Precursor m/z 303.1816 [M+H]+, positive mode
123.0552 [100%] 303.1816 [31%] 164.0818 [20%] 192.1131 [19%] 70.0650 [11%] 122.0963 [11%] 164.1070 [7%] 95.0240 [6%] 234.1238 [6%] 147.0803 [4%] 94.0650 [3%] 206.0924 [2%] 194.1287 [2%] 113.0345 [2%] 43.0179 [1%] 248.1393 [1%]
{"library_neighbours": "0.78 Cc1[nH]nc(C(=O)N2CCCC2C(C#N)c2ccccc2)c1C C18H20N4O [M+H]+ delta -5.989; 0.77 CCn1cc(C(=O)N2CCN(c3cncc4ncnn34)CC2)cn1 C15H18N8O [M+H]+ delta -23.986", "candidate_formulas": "C16H22N4O2 (+0.2 ppm), C9H22N10S (-2.1 ppm), C11H23ClN8 (+3.0 ppm), C11H22F4N4O (+4.5 ppm); 10 CHNOPSFCl formulas within 5 ppm", "formula": "C16H22N4O2", "groups": "amide, pyrrolidine, pyrazole", "smiles": "C1CCN(C(=O)c2ccnn2CC)C1c1c(C)noc1CC", "name": "5-ETHYL-4-[1-(1-ETHYL-1H-PYRAZOLE-5-CARBONYL)PYRROLIDIN-2-YL]-3-METHYL-1,2-OXAZOLE", "instrument": "Orbitrap ID-X", "collision_energy": "NCE 30%"}
